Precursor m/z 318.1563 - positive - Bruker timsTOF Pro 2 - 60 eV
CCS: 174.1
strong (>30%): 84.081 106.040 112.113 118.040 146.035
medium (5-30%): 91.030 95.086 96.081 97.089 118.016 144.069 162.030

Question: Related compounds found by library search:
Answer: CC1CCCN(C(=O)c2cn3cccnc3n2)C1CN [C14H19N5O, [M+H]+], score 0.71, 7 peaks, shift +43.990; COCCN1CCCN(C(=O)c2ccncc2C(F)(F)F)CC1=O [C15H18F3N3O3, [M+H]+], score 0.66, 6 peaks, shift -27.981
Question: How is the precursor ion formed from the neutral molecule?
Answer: [M+H]+
Question: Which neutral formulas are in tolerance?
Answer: C14H27Cl2F2N (+0.5 ppm), C15H19N5O3 (+0.7 ppm), C10H20ClN9O (+3.4 ppm); 32 CHNOPSFCl formulas within 10 ppm
Question: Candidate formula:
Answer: C15H19N5O3
Question: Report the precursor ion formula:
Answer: C15H20N5O3+
Question: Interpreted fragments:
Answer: 146.035 C7H4N3O+, 118.040 C6H4N3+, 112.113 C7H14N+, 97.089 C6H11N+, 96.081 C6H10N+, 95.086 C7H11+, 84.081 C5H10N+
Question: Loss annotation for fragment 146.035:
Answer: C8H16N2O2
Question: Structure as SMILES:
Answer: O=C(N)c1cnn2c(C(=O)N3CCCC3C(C)(C)O)ccnc12
